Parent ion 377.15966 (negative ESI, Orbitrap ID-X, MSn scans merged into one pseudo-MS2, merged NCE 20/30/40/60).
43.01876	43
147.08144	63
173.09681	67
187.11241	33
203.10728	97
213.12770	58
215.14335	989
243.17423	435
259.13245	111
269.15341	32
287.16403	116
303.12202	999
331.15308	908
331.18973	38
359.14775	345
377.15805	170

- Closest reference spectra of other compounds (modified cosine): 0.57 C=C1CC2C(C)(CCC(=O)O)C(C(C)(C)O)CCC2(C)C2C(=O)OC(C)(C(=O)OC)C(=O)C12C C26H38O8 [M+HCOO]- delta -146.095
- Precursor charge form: [M+HCOO]-
- MONOISOTOPIC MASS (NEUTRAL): 332.1624
- Formula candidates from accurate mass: C13H17FN10 (-2.1 ppm), C9H26Cl2N8O (+2.4 ppm), C19H24O5 (-2.8 ppm); 20 CHNOPSFCl formulas within 5 ppm
- Top-ranked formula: C19H24O5
- MS2 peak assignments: 331.15308 C19H23O5-; 303.12202 C17H19O5-; 287.16403 C18H23O3-; 259.13245 C16H19O3-; 243.17423 C17H23O-; 215.14335 C15H19O-; 203.10728 C13H15O2-; 173.09681 C12H13O-
- What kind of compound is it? Prenol lipids / Diterpenoids
- What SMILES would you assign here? C=C1CC23CC1CCC2C12OC(=O)C(C)(CCC1O)C2C3C(=O)O
- Which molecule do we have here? Gibberellin A61
